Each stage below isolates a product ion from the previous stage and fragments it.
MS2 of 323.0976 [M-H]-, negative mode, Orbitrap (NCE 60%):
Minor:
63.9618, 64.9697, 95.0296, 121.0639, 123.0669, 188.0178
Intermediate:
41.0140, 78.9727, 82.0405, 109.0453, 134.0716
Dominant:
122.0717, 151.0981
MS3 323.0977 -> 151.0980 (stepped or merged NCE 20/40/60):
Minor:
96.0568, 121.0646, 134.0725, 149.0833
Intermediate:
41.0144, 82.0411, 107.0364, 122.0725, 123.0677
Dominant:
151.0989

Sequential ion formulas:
C14H16FN4O2S- -(C7H5FO2S)-> C7H11N4-
Candidate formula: C14H17FN4O2S. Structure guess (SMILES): C(c1cccc(F)c1)S(=O)(=O)N1CCCC1c1n[nH]c(C)n1. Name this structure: 3-{1-[(3-FLUOROPHENYL)METHANESULFONYL]PYRROLIDIN-2-YL}-5-METHYL-4H-1,2,4-TRIAZOLE.
